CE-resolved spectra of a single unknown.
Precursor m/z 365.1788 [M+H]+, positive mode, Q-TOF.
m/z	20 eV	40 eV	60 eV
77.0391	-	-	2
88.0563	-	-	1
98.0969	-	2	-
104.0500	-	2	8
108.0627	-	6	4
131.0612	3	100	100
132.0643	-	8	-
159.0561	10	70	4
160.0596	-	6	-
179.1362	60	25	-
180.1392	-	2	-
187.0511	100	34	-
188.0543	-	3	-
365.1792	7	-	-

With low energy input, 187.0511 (C10H7N2O2+) is the prominent product ion; with high energy input, 131.0612 (C5H8FN2O+) is.
Annotate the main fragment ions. 187.0511 C10H7N2O2+, 179.1362 C8H17F2N2+, 131.0612 C5H8FN2O+
What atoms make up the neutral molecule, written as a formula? C18H22F2N4O2
Proposed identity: 1-{2-[4-(2,2-difluoroethyl)-3-ethylpiperazin-1-yl]-2-oxoethyl}-1,2-dihydroquinoxalin-2-one
Output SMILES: CCC1CN(C(=O)Cn2c(=O)cnc3ccccc32)CCN1CC(F)F
